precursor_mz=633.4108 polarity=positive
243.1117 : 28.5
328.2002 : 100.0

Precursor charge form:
[2M+Na]+
Elemental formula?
C17H27N3O2
Best-matching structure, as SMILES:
C1CC(N(C)C(=O)NCC(c2ccco2)N2CCCCC2)C1
What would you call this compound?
3-cyclobutyl-1-[2-(furan-2-yl)-2-(piperidin-1-yl)ethyl]-3-methylurea
Instrument:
Bruker timsTOF Pro 2
Energy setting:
40 eV
Collision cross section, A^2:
251.5
